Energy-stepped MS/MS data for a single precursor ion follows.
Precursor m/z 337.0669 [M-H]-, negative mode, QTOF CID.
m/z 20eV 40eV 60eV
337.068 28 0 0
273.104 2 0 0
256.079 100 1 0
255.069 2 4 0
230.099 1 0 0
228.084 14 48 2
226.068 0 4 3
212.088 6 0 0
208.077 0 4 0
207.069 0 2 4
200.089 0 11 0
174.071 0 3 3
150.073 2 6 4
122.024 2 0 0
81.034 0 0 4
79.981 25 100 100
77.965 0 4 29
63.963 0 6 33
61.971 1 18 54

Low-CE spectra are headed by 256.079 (C15H11FNO2-); high-CE spectra are headed by 79.981 (H2NO2S-).
1. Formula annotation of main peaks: 256.079 C15H11FNO2-, 228.084 C14H11FNO-, 200.089 C13H11FN-, 79.981 H2NO2S-, 77.965 NO2S-, 63.963 O2S-, 61.971 NOS-
2. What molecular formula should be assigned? C15H15FN2O4S
3. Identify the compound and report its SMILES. Cc1oc(S(N)(=O)=O)cc1C(=O)Nc1ccc(C2CC2)c(F)c1
